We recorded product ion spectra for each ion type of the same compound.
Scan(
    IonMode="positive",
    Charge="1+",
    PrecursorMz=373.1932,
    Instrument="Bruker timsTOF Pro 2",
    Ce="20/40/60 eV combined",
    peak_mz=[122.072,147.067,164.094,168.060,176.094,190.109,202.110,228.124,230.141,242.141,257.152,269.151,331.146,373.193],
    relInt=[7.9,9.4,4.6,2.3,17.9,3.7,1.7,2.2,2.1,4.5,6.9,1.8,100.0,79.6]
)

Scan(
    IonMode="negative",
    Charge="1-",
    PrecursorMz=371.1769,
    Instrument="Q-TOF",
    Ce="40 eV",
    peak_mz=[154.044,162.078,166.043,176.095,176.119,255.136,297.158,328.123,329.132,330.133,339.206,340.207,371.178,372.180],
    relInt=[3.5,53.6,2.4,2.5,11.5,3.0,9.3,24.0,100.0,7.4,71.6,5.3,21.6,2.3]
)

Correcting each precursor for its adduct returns 372.1859 from 373.1932 as [M+H]+; 372.1842 from 371.1769 as [M-H]-.
Question: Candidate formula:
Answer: C17H24N8S
Question: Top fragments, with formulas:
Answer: from the [M+H]+ precursor, 331.146 C14H19N8S+; 147.067 C7H7N4+; 122.072 C6H8N3+
Question: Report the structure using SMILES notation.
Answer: Cc1nc(Sc2nnc(C3CCNCC3)n2C(C)C)c2cnn(C)c2n1
